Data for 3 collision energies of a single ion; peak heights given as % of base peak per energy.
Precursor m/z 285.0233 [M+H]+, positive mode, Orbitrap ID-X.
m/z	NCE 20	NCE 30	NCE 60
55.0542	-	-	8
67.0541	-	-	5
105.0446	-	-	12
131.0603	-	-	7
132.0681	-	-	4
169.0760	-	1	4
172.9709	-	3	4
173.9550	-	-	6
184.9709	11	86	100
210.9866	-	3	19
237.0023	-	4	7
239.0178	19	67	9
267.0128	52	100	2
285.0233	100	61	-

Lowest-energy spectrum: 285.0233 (C11H14BrN2O2+) on top. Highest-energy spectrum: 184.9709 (C6H6BrN2+) on top.
1. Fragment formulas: 267.0128 C11H12BrN2O+; 239.0178 C10H12BrN2+; 210.9866 C8H8BrN2+; 184.9709 C6H6BrN2+; 105.0446 C6H5N2+
2. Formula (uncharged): C11H13BrN2O2
3. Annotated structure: O=C(O)C1CCN(c2cccc(Br)n2)CC1
